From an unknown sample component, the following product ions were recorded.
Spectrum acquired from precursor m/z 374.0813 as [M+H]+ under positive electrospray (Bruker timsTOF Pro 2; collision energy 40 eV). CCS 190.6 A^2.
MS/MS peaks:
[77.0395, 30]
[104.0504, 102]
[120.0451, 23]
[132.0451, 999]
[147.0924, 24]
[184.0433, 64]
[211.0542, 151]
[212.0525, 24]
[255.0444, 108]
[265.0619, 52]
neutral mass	373.0732
precursor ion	C17H16N3O5S+
fragments	265.0619 C15H9N2O3+, 255.0444 C10H11N2O4S+, 132.0451 C8H6NO+, 104.0504 C7H6N+, 77.0395 C6H5+
diagnostic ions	77.0395 = phenyl
formula	C17H15N3O5S
rdbe	12
groups	sulfonamide; benzene ring
smiles	CN(C)S(=O)(=O)c1ccc2c(c1)oc(=O)n2Cc1nc2ccccc2o1
